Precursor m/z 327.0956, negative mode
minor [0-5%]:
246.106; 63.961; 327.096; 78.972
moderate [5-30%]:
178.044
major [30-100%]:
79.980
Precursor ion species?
[M-H]-
Which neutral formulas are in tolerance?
C13H20N4O2S2 (+0.3 ppm), C12H16N4O7 (+3.0 ppm), C11H25N2O3PS2 (-4.7 ppm), C13H17FN4O3S (+7.1 ppm), C9H16N10S2 (+8.5 ppm); 71 CHNOPSFCl formulas within 10 ppm
Neutral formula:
C13H20N4O2S2
Annotate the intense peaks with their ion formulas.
246.106 C13H16N3S-; 178.044 C8H8N3S-; 79.980 H2NO2S-; 63.961 O2S-
In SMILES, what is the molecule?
Cc1nc(NCC(C)(C)CS(N)(=O)=O)c2c(C)csc2n1
Instrument:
Bruker timsTOF Pro 2
Collision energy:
40 eV
CCS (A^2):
186.4
